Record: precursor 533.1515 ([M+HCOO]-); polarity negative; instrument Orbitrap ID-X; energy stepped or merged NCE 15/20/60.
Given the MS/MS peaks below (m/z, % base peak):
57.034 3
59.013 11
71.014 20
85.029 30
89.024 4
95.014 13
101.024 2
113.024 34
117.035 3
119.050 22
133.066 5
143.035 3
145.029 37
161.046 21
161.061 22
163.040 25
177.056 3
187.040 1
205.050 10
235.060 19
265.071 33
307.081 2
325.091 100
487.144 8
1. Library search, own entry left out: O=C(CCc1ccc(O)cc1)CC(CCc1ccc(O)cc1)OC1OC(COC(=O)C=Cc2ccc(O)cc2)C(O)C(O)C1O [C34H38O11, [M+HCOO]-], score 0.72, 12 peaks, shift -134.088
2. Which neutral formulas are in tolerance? C22H31F2N2O2PS2 (+0.1 ppm), C17H33ClN4O6S2 (+0.6 ppm), C21H28O13 (+0.6 ppm), C14H29Cl2F3N6O5 (+0.9 ppm), C34H20N2O2 (+1.7 ppm); 195 CHNOPSFCl formulas within 5 ppm
3. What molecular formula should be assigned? C21H28O13
4. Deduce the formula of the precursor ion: C22H29O15-
5. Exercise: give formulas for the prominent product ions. 265.071 C13H13O6-; 145.029 C9H5O2-; 113.024 C5H5O3-
6. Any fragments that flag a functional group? 163.040 = coumarate; 113.024 = hexuronic-acid or hexose ring fragment; 59.013 = acetate or sugar cross-ring ion
7. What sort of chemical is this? Hydroxycinnamic acids and derivatives
8. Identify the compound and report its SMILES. C1(O)C(O)C(CO)OC(OC2C(O)OC(COC(=O)C=Cc3ccc(O)cc3)C(O)C2O)C1O
